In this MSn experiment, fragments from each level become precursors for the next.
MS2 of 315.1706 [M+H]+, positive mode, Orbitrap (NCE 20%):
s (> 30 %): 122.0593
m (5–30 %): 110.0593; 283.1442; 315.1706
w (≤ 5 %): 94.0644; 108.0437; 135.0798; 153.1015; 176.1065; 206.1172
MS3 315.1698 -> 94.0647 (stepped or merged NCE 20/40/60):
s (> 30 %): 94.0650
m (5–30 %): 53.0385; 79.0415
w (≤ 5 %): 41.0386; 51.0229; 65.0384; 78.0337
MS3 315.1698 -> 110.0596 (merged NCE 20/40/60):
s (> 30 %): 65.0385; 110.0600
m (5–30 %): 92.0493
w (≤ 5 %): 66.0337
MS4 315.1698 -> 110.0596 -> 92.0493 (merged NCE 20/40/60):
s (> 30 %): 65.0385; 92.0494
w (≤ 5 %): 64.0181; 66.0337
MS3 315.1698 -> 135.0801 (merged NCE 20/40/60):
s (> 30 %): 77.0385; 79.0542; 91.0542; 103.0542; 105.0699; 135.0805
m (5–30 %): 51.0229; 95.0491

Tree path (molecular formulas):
C18H23N2O3+ -(C12H15NO3)-> C6H8N+
C18H23N2O3+ -(C12H15NO2)-> C6H8NO+ -(H2O)-> C6H6N+
C18H23N2O3+ -(C9H12N2O2)-> C9H11O+
Anyone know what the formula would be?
C18H22N2O3
Write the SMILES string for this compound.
COc1cccc(CCC(=O)N(C)Cc2cccnc2OC)c1
Chemical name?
3-(3-METHOXYPHENYL)-N-[(2-METHOXYPYRIDIN-3-YL)METHYL]-N-METHYLPROPANAMIDE
